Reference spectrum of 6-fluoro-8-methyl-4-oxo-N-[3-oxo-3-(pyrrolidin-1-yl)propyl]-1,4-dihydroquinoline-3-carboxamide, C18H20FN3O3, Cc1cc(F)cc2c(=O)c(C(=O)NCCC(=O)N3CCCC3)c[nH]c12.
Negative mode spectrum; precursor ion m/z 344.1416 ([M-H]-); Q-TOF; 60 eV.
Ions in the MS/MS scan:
strong (>30%): 176.052
medium (5-30%): 147.050 175.044 201.047 219.058
weak (<5%): 156.046
CCS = 179.3
